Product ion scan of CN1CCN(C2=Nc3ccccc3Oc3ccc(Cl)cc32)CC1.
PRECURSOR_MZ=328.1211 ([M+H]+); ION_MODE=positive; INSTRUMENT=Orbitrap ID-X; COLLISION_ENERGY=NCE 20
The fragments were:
[328.121,100]; [297.079,4]; [271.063,98]; [84.081,24]
